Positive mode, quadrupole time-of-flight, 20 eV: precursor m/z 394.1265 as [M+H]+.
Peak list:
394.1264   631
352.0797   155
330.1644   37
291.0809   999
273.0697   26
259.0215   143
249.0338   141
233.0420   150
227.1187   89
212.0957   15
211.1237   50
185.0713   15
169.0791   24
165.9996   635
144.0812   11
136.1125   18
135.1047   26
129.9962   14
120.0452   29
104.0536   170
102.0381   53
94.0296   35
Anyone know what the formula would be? C18H23N3O3S2. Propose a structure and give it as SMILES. CC(C)c1ccccc1NC(=O)c1cc(S(=O)(=O)N2CCSCC2)c[nH]1.
